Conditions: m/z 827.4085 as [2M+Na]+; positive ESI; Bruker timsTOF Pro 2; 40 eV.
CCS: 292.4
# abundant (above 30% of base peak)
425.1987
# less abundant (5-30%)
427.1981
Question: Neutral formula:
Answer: C21H30N4O2S
Question: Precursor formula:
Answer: C42H60N8NaO4S2+
Question: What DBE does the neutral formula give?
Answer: 9
